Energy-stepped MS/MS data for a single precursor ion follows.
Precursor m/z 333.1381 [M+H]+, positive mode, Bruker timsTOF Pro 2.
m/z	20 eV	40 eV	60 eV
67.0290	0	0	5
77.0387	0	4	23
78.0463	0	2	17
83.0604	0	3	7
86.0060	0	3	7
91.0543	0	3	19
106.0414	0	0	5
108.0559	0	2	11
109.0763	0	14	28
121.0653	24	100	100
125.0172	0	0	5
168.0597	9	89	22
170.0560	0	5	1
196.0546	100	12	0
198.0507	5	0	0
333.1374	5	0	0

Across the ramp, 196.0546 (C8H10N3OS+) is the base peak at the low end and 121.0653 (C8H9O+) at the high end.
Identify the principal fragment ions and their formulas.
196.0546 C8H10N3OS+, 168.0597 C7H10N3S+, 121.0653 C8H9O+, 108.0559 C5H6N3+, 91.0543 C7H7+, 78.0463 C6H6+, 77.0387 C6H5+
Formula:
C16H20N4O2S
Write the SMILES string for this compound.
COc1ccc(CNC(=O)C(C)Sc2nc(C)cc(N)n2)cc1
